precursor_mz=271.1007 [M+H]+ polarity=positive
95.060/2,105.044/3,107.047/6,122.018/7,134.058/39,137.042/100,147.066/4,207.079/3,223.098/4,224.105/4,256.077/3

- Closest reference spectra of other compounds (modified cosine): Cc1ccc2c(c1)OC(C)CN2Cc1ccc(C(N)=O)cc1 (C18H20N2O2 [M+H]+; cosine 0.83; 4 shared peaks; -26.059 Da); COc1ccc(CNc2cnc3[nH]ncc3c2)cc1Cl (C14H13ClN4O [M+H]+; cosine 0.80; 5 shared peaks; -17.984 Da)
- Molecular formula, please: C14H14N4S
- Losses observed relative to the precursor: CH4S (methanethiol) to 223.098
- Please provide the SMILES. CSc1ccc(CNc2cnc3[nH]ncc3c2)cc1
- Instrument: Orbitrap ID-X
- Collision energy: NCE 45
